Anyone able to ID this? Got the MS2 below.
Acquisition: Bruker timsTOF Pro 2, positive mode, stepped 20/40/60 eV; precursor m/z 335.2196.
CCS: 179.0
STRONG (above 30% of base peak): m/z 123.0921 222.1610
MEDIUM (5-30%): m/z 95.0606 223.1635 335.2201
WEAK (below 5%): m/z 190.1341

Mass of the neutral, [M+H]+ basis: 335.2196 - 1.0073 = 334.2123 Da
Of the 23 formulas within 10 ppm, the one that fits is C16H26N6O2 (+1.8 ppm, RDBE 7).
Assign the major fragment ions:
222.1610 C12H20N3O+, loss of C4H7N3O
123.0921 C7H11N2+, loss of C9H16N4O2
95.0606 C5H7N2+, loss of C11H20N4O2
Substructure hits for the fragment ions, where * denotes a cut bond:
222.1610 *C1CC(OC)CN1CCc1cnn(CC)c1
123.0921 *CCc1cnn(CC)c1
95.0606 *c1cnn(CC)c1
The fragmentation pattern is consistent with CCn1cc(CCN2CC(OC)CC2c2n[nH]c(=O)n2CC)cn1, formula C16H26N6O2.
